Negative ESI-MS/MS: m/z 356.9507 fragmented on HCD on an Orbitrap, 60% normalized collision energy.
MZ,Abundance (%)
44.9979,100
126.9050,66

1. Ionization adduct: [M+HCOO]-
2. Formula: C8H10ClIN2O
3. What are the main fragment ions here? 126.9050 I-
4. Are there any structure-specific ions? 126.9050 = iodide
5. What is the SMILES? CC(CO)Nc1cc(I)c(Cl)cn1
